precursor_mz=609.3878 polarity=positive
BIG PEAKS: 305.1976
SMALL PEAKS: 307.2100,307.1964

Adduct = [2M+H]+
Formula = C16H24N4O2
Instrument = Bruker timsTOF Pro 2
Collision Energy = 20 eV
Ccs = 255.9
